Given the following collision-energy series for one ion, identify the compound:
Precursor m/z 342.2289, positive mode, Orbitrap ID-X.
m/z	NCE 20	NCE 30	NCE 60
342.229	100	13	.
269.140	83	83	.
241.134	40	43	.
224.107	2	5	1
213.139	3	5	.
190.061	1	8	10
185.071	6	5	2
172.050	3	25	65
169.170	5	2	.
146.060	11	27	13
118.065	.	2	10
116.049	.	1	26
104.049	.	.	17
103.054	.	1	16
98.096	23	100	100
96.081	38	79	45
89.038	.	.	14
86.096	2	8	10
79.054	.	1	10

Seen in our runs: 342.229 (C19H28N5O+) tops the low-energy scan, 98.096 (C6H12N+) tops the high-energy scan.
What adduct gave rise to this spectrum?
[M+H]+
Major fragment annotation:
269.140 C15H17N4O+, 172.050 C9H6N3O+, 104.049 C7H6N+, 98.096 C6H12N+, 96.081 C6H10N+, 79.054 C6H7+
Q: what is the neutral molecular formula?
C19H27N5O
Best-matching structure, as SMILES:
n1[nH]nc(-c2ccccc2)c1C(=O)N1CCC(CN(C)C(C)C)CC1
